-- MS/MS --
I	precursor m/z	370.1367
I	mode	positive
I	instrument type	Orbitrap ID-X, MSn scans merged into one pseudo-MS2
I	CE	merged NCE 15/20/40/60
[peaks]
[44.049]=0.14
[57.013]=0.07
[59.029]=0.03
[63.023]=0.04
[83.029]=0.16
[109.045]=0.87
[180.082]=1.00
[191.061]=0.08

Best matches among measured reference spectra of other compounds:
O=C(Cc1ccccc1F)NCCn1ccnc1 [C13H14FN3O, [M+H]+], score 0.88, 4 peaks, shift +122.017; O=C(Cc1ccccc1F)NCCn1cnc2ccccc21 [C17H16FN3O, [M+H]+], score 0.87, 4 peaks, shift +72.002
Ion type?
[M+H]+
Formulas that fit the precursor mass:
C22H21ClFNO (-0.4 ppm), C20H17F2N3O2 (+1.5 ppm), C14H19N5O7 (+2.6 ppm), C10H18F3N9OS (-3.5 ppm), C19H22ClF2NO2 (-3.5 ppm); 51 CHNOPSFCl formulas within 5 ppm
What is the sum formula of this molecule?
C20H17F2N3O2
What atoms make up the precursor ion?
C20H18F2N3O2+
Q: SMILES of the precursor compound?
O=C(Cc1ccc(F)cc1)NCCOc1ccc(-c2ccc(F)cc2)nn1
